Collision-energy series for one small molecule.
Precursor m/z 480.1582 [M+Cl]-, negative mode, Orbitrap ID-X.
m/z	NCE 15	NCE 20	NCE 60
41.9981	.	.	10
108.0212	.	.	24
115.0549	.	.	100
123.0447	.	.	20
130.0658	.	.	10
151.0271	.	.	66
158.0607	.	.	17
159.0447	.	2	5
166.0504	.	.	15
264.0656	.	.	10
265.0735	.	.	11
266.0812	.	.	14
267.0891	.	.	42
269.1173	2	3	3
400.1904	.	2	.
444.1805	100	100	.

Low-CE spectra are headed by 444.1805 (C27H26NO5-); high-CE spectra are headed by 115.0549 (C9H7-).
1. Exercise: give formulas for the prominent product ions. 444.1805 C27H26NO5-, 267.0891 C16H13NO3-, 266.0812 C16H12NO3-, 265.0735 C16H11NO3-, 166.0504 C8H8NO3-, 158.0607 C10H8NO-, 123.0447 C7H7O2-, 115.0549 C9H7-
2. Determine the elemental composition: C27H27NO5
3. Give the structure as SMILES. c1c(C(=O)NC2(C(=O)O)Cc3ccccc3C2)ccc(OC)c1OCCc1cccc(C)c1
